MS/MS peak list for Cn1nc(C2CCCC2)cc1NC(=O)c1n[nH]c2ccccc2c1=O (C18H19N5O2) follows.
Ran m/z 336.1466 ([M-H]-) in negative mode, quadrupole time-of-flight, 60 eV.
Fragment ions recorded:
high [30-100%]: [117.0467 [C7H5N2-], 145.0414 [C8H5N2O-]]
mid [5-30%]: [149.0958]
low [0-5%]: [90.0347 [C6H4N-], 118.0306]
Collision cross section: 188.7
